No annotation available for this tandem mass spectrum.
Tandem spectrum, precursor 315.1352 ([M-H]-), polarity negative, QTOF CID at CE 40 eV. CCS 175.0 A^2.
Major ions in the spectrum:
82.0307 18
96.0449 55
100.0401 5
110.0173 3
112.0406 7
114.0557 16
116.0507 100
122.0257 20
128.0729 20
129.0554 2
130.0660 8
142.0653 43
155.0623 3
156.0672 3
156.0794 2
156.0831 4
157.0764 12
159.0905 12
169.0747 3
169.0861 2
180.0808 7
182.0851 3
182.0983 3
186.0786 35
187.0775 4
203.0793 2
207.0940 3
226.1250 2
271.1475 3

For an [M-H]- ion, the uncharged species has mass 315.1352 + 1.0073 = 316.1425 Da.
How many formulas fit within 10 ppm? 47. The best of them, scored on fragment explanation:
C17H20N2O4 +0.5 ppm, 100%
C10H20N8O2S -1.6 ppm, 98%
C14H21FN2O5 -3.1 ppm, 92%
Given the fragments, C17H20N2O4 is the most plausible formula (+0.5 ppm; RDBE 9).
The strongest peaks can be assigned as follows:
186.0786 C8H12NO4-, loss of C9H7N
142.0653 C10H8N-, loss of C7H11NO4
128.0729 C6H10NO2-, loss of C11H9NO2
122.0257 C6H4NO2-, loss of C11H15NO2
116.0507 C8H6N-, loss of C9H13NO4
96.0449 C5H6NO-, loss of C12H13NO3
82.0307 C4H4NO-, loss of C13H15NO3
For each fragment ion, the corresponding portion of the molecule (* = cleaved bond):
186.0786 *C(NC(=O)C1CC1OCC)C(=O)O
142.0653 *C(*)Cc1c[nH]c2ccccc12
128.0729 *NC(=O)C1CC1OCC
116.0507 *c1c[nH]c2ccccc12
Best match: 2-[(2-ethoxycyclopropyl)formamido]-3-(1H-indol-3-yl)propanoic acid (C17H20N2O4), SMILES CCOC1CC1C(=O)NC(Cc1c[nH]c2ccccc12)C(=O)O
